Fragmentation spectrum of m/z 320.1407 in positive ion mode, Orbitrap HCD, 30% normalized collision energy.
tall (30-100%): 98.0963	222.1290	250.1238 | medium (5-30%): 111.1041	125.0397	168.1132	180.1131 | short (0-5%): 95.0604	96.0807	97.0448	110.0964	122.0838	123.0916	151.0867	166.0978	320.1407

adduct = [M+H]+
neutral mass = 319.1332
candidate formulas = C8H20ClF2N7O2 (-0.3 ppm), C16H18FN3O3 (+0.6 ppm), C17H22NO3P (-1.0 ppm), C13H25ClF3NS (-4.4 ppm); 22 CHNOPSFCl formulas within 5 ppm
formula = C16H18FN3O3
fragments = 250.1238 C14H17FNO2+; 222.1290 C13H17FNO+; 125.0397 C7H6FO+; 111.1041 C7H13N+; 98.0963 C6H12N+
smiles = O=C(COc1ccccc1F)N1CCCCCC1c1ncon1
